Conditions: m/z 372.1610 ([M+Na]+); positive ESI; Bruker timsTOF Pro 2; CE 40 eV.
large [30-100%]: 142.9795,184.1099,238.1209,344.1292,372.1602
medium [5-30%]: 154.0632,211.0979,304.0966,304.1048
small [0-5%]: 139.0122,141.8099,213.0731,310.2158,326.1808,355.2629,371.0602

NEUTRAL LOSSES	C2H4 (ethylene) to 344.1292
FORMULA	C19H27NO3S
GROUPS	amide; benzene ring
SMILES	C1CCCC1S(=O)(=O)CCC(=O)NCC1(c2ccccc2)CCC1
NAME	3-(cyclopentanesulfonyl)-N-[(1-phenylcyclobutyl)methyl]propanamide
